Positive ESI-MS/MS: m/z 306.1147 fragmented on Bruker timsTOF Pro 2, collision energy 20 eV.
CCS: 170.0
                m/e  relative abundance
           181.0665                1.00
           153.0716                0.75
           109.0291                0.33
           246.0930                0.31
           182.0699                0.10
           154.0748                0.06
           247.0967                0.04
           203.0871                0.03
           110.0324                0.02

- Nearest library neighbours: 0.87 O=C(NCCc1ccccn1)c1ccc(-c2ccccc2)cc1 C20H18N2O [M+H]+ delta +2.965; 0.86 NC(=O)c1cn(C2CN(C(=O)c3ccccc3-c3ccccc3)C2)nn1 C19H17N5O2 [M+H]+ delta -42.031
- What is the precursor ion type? [M+H]+
- What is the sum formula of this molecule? C16H16FNO4
- Substructure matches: ester; amide; methoxy; benzene ring; furan; aryl fluoride
- What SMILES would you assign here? o1c(C)ccc1C(=O)NC(C(=O)OC)c1ccc(F)c(C)c1
